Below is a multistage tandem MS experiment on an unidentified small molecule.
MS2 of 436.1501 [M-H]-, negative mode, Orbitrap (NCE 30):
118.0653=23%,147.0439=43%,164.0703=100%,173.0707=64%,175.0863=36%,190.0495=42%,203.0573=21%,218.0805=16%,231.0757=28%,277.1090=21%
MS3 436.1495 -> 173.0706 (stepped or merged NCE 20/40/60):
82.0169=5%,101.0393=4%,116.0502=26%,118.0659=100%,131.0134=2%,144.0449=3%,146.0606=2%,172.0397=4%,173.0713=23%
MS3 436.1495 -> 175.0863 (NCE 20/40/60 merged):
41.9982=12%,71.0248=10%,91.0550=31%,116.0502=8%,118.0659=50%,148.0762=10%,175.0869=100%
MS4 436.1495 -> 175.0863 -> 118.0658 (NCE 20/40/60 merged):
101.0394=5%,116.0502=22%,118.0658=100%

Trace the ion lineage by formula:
C23H22N3O6- -(C13H11NO5)-> C10H11N2O- -(C2H3NO)-> C8H8N-
Q: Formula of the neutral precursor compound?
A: C23H23N3O6
Q: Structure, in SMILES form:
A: COc1ccc(-c2ccc(=O)n(CC(=O)NC(Cc3ccccc3)C(=O)O)n2)cc1OC
